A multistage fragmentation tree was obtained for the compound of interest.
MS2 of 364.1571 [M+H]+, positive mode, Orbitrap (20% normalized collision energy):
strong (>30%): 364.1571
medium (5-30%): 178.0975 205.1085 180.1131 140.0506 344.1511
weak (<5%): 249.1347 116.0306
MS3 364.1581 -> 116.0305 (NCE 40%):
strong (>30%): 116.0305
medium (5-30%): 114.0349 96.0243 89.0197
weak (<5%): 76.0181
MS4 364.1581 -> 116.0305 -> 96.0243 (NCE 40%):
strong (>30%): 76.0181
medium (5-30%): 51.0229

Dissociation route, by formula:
C17H20F2N5O2+ -(C12H16N4O2)-> C5H4F2N+ -(FH)-> C5H3FN+
FORMULA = C17H19F2N5O2
SMILES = CCn1nc2c(cc1=O)CN(C(=O)NC(C)c1c(F)cncc1F)CC2
